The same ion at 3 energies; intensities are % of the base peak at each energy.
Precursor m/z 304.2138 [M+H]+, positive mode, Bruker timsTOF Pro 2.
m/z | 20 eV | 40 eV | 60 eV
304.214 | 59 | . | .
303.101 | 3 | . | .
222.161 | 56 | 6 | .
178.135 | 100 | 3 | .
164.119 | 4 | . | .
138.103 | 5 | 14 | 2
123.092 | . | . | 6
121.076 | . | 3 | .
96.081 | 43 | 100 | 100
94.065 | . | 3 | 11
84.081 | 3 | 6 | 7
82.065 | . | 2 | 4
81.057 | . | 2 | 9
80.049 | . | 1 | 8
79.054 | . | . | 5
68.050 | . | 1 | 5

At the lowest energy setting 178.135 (C10H16N3+) is the base peak; at the highest, 96.081 (C6H10N+) is.
Question: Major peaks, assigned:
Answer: 222.161 C12H20N3O+; 178.135 C10H16N3+; 138.103 C7H12N3+; 96.081 C6H10N+; 94.065 C6H8N+
Question: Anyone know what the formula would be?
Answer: C16H25N5O
Question: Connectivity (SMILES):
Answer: Cc1cnn(CC2CCCN2Cc2noc(C(C)(C)C)n2)c1
